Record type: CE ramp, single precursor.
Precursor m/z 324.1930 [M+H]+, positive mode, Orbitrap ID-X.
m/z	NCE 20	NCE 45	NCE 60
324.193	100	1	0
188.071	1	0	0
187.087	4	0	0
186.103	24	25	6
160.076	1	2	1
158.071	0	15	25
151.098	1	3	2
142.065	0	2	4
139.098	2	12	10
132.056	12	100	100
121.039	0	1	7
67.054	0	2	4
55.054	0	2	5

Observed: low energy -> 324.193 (C17H22N7+) base peak; high energy -> 132.056 (C7H6N3+) base peak.
Formula	C17H21N7
Smiles	CN(C)c1cc(NC2CCN(c3cc(C#N)ccn3)CC2)ncn1
